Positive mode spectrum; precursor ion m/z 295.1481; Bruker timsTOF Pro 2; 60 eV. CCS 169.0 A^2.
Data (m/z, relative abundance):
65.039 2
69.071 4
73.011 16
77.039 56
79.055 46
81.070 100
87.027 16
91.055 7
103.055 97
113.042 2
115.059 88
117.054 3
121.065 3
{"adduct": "[M+H]+", "formula": "C15H22N2O2S", "smiles": "CC1(CNC(=O)NC(CO)c2ccccc2)CCCS1"}
